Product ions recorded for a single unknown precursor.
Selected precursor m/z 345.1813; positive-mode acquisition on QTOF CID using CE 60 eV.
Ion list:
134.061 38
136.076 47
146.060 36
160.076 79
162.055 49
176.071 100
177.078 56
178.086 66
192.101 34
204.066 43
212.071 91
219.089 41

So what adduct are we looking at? [M+H]+
Exact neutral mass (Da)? 344.1736
Loss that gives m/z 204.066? C8H15NO
What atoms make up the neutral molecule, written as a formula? C19H24N2O4
SMILES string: COc1cc2c(c(OC)c1)N(C(=O)c1oc(C(C)C)nc1C)CCC2
Known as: 6,8-dimethoxy-1-[4-methyl-2-(propan-2-yl)-1,3-oxazole-5-carbonyl]-1,2,3,4-tetrahydroquinoline
